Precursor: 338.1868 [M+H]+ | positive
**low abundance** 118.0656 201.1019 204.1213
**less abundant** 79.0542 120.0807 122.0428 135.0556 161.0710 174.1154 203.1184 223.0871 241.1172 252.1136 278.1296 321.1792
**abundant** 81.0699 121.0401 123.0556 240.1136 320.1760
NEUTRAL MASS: 337.1790
CANDIDATE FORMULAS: C20H23N3O2 (+1.5 ppm), C12H27N5O4S (+3.4 ppm), C15H23F4N3O (+5.3 ppm), C14H28ClN3O4 (+8.0 ppm), C15H21F2N7 (-9.3 ppm); 30 CHNOPSFCl formulas within 10 ppm
FORMULA: C20H23N3O2
PRECURSOR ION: C20H24N3O2+
SMILES: O=C(c1ccc(NC2CCCCC2O)nc1)N1CCc2ccccc21
INSTRUMENT: Bruker timsTOF Pro 2
COLLISION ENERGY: 40 eV
CCS: 188.8
